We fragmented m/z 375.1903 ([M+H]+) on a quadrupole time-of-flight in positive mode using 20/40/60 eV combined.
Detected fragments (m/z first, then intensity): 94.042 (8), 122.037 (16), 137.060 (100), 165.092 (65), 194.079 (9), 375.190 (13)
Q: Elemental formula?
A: C18H25F3N2O3
Q: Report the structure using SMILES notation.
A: CCOc1ccc(CNC(=O)C2CCN(CC(F)(F)F)CC2)cc1OC
